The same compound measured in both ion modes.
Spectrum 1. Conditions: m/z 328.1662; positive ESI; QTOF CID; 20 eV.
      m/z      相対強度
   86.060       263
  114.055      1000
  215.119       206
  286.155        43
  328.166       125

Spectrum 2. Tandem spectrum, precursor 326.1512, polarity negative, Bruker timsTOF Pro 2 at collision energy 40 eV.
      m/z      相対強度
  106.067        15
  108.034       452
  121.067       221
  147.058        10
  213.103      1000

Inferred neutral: 327.1589 from 328.1662 as [M+H]+, 327.1585 from 326.1512 as [M-H]-
FORMULA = C18H21N3O3
FRAGMENTS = from the [M-H]- precursor, 213.103 C13H13N2O-; 121.067 C8H9O-; 108.034 C5H4N2O-
SMILES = CC(=O)N(C)CC(=O)Nc1cccnc1Oc1cccc(C)c1C
